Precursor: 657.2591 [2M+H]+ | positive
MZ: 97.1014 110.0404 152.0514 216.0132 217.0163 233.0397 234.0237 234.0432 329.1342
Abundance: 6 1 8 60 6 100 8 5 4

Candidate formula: C15H21FN2O3S. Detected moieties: amide; sulfonamide; benzene ring; aryl fluoride. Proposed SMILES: CC(=O)Nc1cc(S(=O)(=O)NC2CCC(C)CC2)ccc1F. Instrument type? Bruker timsTOF Pro 2. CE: 40 eV. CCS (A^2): 241.8.
